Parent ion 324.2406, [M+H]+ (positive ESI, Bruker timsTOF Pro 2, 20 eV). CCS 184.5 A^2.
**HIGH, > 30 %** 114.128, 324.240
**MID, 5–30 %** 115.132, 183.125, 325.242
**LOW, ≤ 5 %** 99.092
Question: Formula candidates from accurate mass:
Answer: C13H30FN5O3 (+0.2 ppm), C15H34ClN3O2 (-2.0 ppm), C16H29N5O2 (+3.7 ppm), C15H33NO6 (+7.8 ppm); 9 CHNOPSFCl formulas within 10 ppm
Question: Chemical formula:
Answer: C16H29N5O2
Question: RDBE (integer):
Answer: 5
Question: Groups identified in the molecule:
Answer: amide, secondary amine, tertiary amine, piperazine
Question: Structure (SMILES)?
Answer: CNC(CC(C)(C)C)C(=O)N1CCN(Cc2nc(C)no2)CC1
